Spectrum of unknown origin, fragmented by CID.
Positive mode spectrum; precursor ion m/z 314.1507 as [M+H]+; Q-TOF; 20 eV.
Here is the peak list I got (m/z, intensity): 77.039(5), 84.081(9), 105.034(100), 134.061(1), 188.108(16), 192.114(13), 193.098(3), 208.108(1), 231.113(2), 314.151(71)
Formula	C17H19N3O3
Smiles	Cc1cc(C(=O)NC2CCCN(C(=O)c3ccccc3)C2)no1
